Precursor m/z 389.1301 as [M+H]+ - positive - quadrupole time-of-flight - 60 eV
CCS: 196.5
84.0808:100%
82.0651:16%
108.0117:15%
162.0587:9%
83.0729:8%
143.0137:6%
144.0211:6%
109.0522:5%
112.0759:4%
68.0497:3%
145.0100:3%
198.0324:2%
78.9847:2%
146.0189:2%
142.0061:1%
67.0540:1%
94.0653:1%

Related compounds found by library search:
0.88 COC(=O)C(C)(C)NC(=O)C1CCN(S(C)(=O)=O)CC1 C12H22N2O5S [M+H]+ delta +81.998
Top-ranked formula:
C17H25ClN2O4S
Interpreted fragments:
108.0117 C2H6NO2S+, 84.0808 C5H10N+, 82.0651 C5H8N+
Are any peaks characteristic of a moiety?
84.0808 = tetrahydropyridinium (piperidine type)
SMILES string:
O(CC(C)C)c1ccc(NC(=O)C2CCN(S(C)(=O)=O)CC2)cc1Cl
